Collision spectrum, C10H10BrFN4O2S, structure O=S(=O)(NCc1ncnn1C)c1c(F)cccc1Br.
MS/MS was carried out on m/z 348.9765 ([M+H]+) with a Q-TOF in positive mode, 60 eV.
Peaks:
TALL (30-100%): [84.056,94.021,96.056,172.940]
MEDIUM (5-30%): [111.067,160.939]
Ion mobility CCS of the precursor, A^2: 162.8
